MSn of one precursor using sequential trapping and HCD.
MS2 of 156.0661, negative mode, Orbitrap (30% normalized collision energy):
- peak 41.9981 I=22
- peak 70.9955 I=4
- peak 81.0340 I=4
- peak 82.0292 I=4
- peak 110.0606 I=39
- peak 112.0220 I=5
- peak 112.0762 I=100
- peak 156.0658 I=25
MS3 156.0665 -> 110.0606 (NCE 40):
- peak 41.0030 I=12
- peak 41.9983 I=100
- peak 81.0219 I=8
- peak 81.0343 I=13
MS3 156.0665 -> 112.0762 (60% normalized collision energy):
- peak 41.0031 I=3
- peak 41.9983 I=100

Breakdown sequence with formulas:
C7H10NO3- -(CH2O2)-> C6H8NO-
C7H10NO3- -(CO2)-> C6H10NO-
Q: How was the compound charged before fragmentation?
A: [M-H]-
Q: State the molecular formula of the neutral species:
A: C7H11NO3
Q: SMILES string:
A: O=C(O)CC1CCC(=O)NC1
